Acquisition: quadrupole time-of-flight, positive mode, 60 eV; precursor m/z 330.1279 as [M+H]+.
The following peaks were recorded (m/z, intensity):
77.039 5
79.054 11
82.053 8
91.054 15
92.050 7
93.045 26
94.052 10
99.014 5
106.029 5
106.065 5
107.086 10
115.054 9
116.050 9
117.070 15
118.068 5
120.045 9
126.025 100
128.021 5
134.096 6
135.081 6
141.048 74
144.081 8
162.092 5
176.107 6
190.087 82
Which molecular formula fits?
C17H19N3O2S
Proposed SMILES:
c12[nH]c(=O)c(C(=O)Nc3ccc(SC)nc3)cc1CCCCC2
